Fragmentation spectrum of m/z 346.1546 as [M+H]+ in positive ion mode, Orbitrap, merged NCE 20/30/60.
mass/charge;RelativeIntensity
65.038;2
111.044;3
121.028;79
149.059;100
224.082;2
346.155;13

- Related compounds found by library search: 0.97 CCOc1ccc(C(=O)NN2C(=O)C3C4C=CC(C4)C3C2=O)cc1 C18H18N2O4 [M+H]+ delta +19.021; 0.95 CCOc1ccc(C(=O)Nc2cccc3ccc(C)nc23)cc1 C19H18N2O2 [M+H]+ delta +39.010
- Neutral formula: C21H19N3O2
- What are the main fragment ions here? 149.059 C9H9O2+; 121.028 C7H5O2+
- Connectivity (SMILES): c1(C(=O)NN=C(c2ccccc2)c2ccccn2)ccc(OCC)cc1
